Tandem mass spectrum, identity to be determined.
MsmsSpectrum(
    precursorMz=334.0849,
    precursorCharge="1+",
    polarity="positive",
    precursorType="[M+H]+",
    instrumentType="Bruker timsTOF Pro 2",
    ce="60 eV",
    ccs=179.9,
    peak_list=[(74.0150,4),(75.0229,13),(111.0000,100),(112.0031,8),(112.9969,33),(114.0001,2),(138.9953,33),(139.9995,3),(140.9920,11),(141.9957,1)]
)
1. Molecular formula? C17H16ClNO4
2. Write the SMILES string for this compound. CCOC(=O)COc1cccc(NC(=O)c2cccc(Cl)c2)c1
